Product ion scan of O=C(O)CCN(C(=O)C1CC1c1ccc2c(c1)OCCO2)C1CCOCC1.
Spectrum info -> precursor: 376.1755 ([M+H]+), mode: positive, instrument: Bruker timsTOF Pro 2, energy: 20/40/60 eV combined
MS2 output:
          mass  intensity (%)
      103.0549              8
      119.0508              6
      131.0499             22
      132.0585              3
      147.0451              7
      159.0451              3
      160.0516              4
      174.1133              9
      175.0760             29
      185.0608             13
      203.0709            100
      358.1675              4
      376.1745              9
Collision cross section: 277.4
